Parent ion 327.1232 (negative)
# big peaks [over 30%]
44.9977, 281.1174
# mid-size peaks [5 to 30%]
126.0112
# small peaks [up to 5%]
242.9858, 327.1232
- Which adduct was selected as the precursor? [M+HCOO]-
- What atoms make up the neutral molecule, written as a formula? C13H19ClN4O
- Which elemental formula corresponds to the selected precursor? C14H20ClN4O3-
- Rings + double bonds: 6
- Which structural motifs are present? secondary amine, tertiary amine, urea, benzene ring, piperazine, aryl chloride
- In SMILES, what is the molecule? O=C(NCCN1CCNCC1)Nc1ccc(Cl)cc1
- Which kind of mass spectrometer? Orbitrap ID-X
- Which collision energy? NCE 15%
